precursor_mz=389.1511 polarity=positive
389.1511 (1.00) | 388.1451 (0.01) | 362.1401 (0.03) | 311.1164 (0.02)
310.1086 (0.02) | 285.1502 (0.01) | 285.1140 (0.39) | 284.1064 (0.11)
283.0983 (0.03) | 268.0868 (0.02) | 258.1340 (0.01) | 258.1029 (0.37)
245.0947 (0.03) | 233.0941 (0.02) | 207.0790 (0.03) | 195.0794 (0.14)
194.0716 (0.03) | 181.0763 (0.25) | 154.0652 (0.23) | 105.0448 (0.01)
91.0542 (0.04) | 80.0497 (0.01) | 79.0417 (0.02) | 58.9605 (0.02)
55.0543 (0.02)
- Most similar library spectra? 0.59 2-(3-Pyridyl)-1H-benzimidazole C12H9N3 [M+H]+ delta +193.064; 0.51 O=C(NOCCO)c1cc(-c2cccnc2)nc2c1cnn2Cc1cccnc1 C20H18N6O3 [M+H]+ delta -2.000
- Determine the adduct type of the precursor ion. [M+H]+
- Mass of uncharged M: 388.1436
- Proposed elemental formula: C24H16N6
- Write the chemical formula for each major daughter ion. 195.0794 C12H9N3+
- What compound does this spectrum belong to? Ridinilazole
- Structure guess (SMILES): c1cc(-c2nc3ccc(-c4ccc5nc(-c6ccncc6)[nH]c5c4)cc3[nH]2)ccn1
- Instrument: Orbitrap ID-X
- Which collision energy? NCE 60%
